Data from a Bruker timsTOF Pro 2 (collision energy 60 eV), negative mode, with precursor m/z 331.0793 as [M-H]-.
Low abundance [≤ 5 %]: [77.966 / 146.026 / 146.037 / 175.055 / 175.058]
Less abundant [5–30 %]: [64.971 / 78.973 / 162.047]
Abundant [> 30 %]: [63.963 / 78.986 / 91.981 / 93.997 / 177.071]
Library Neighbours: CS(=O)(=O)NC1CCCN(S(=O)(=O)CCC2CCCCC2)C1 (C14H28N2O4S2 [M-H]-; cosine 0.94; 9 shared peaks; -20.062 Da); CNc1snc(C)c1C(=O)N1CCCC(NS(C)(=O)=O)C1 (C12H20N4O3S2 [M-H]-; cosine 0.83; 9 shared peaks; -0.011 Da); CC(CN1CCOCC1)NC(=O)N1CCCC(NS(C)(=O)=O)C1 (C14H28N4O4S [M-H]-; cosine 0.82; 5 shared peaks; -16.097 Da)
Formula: C13H20N2O4S2
Rdbe: 5
Groups: sulfonamide, benzene ring, piperidine
Smiles: O=S(=O)(Cc1ccccc1)N1CCCC(NS(C)(=O)=O)C1
